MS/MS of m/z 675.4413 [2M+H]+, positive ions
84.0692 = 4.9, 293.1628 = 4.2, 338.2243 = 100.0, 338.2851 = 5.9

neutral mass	337.2166
formula	C18H28FN3O2
precursor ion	C36H57F2N6O4+
fragments	338.2243 C18H29FN3O2+, 84.0692 C4H8N2+
smiles	C(NC(=O)N1CC(C)OC(CC)C1)c1ccc(F)c(CN(C)C)c1
instrument	Bruker timsTOF Pro 2
collision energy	40 eV
ccs	255.7
